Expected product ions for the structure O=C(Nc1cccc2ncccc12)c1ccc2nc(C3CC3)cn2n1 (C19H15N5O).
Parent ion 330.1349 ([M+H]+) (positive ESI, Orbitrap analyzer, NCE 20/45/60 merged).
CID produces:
strong | 330.1347 [C19H16N5O+], 171.0551 [C10H7N2O+]
medium | 160.0867 [C9H10N3+], 143.0601 [C9H7N2+], 132.0553 [C7H6N3+], 146.0597, 82.0648
weak | 128.0491 [C9H6N+]
